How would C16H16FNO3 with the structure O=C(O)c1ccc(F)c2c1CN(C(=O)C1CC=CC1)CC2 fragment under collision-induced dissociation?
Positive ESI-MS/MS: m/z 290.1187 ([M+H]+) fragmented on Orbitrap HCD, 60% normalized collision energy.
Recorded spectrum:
	41.0385 2 C3H5+
	65.0384 5 C5H5+
	67.0540 89 C5H7+
	109.0446 3 C7H6F+
	115.0540 9 C9H7+
	123.0603 4 C8H8F+
	133.0446 10 C9H6F+
	135.0478 3 C8H6FN+
	135.0603 8 C9H8F+
	150.0712 3 C9H9FN+
	151.0553 5 C9H8FO+
	160.0556 8 C10H7FN+
	161.0395 2 C10H6FO+
	178.0662 100 C10H9FNO+
